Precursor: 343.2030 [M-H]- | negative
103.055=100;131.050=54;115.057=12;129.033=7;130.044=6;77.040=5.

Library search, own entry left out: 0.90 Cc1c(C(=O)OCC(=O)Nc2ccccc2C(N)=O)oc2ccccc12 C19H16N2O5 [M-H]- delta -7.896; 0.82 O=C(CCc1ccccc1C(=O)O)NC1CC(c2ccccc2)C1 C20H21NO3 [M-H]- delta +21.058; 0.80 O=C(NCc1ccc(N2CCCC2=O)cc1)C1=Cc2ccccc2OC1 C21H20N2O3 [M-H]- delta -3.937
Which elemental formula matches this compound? C20H28N2O3
Propose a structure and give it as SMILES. CN1CCN(C(=O)CCc2ccccc2C(=O)O)C2(CCCCC2)C1
MS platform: Bruker timsTOF Pro 2
CE: 60 eV
CCS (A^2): 198.6
